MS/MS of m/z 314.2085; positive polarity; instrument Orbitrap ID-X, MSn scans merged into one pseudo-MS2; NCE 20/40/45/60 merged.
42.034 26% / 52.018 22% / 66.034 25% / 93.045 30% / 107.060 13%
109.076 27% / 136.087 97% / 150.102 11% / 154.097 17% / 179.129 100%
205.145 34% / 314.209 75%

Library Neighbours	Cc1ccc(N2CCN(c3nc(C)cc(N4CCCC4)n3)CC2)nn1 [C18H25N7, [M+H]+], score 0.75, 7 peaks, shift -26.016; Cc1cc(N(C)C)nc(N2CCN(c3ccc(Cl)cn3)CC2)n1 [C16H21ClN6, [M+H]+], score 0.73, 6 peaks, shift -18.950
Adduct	[M+H]+
Neutral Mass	313.2015
Candidate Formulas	C12H28FN3O5 (-0.2 ppm), C16H23N7 (-0.9 ppm), C18H26F3N (-1.6 ppm), C15H27N3O4 (+3.4 ppm), C13H29F2N3OS (+4.1 ppm); 6 CHNOPSFCl formulas within 5 ppm
Formula	C16H23N7
Fragments	205.145 C11H17N4+, 179.129 C9H15N4+, 136.087 C7H10N3+, 93.045 C5H5N2+, 42.034 C2H4N+
Groups	piperazine, pyrimidine
Smiles	Cc1cc(N(C)C)nc(N2CCN(c3nccnc3C)CC2)n1
